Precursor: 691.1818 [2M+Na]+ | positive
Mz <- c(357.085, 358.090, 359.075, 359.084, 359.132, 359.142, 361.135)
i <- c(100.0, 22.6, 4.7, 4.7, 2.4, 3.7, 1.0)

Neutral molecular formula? C17H16F2N2OS. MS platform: Bruker timsTOF Pro 2. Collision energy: 20 eV. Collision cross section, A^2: 267.3.
